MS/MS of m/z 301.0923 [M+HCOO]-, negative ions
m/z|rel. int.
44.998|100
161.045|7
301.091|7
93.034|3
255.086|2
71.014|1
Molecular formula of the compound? C12H16O6. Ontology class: Organooxygen compounds / Carbohydrates and carbohydrate conjugates. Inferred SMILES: OCC1OC(Oc2ccccc2)C(O)C(O)C1O. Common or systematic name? Phenyl beta-D-glucopyranoside. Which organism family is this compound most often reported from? Orchidaceae. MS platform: Orbitrap ID-X. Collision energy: merged NCE 15/20/60.
